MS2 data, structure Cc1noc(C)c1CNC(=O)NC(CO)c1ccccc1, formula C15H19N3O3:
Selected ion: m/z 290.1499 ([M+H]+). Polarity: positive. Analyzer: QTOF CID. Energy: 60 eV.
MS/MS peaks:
> 30 %:
103.0549,77.0396
5–30 %:
98.0609,91.0557,102.0467
≤ 5 %:
79.0551,120.0814,68.0504,110.0613
